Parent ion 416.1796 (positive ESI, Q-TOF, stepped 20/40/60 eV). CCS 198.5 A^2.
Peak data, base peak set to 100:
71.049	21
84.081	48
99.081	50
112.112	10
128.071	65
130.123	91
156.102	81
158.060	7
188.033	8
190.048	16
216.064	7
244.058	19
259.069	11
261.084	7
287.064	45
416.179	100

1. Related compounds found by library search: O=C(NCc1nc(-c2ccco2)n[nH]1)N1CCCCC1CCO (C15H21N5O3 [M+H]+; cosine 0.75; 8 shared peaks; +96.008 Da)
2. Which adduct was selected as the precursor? [M+H]+
3. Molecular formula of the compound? C19H24F3N3O4
4. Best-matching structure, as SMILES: c1ccc(N2CCC(NC(=O)N(C)C3CC(OCC)C3)C2=O)cc1OC(F)(F)F
